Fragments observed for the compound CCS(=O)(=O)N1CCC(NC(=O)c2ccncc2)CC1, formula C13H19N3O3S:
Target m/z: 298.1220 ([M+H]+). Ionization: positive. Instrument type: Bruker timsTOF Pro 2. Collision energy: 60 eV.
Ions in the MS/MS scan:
70.0654,5 <C4H8N+> | 78.0340,16 <C5H4N+> | 79.0419,100 <C5H5N+> | 80.0496,51 <C5H6N+> | 82.0654,45 <C5H8N+> | 84.0811,6 <C5H10N+> | 93.0578,38 <C6H7N+> | 95.0607,12 <C5H7N2+> | 106.0290,4 <C6H4NO+> | 106.0657,11 | 119.0614,5 <C7H7N2+> | 120.0811,7 | 121.0773,16 <C7H9N2+> | 123.0561,44 <C6H7N2O+> | 147.0560,8 <C8H7N2O+> | 161.0721,5 <C9H9N2O+>
Collision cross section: 168.3
